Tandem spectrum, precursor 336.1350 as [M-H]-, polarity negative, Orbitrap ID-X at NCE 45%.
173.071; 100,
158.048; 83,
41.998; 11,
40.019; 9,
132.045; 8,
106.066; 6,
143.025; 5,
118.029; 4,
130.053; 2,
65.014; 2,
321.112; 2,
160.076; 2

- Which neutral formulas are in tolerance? C19H19N3O3 (-1.1 ppm), C15H23F3NO2P (+1.3 ppm), C14H28ClN3S2 (+2.8 ppm), C12H19N9OS (-3.1 ppm); 24 CHNOPSFCl formulas within 5 ppm
- Determine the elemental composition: C19H19N3O3
- Precursor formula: C19H18N3O3-
- Product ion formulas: 173.071 C10H9N2O-, 158.048 C9H6N2O-, 132.045 C8H6NO-, 106.066 C7H8N-, 41.998 CNO-
- What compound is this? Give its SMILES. COc1cccc(-c2cc(C(=O)Nc3cc(CO)ccc3C)[nH]n2)c1
